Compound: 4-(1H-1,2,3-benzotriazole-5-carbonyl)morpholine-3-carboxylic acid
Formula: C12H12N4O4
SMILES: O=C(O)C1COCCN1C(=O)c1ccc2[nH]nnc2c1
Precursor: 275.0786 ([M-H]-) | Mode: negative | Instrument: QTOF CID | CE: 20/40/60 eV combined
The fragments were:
strong (>30%): 231.0893 [C11H11N4O2-] 162.0308 118.0416 [C6H4N3-]
medium (5-30%): 275.0786 [C12H11N4O4-] 117.0333 90.0357 89.0278
weak (<5%): 88.0191
CCS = 161.5
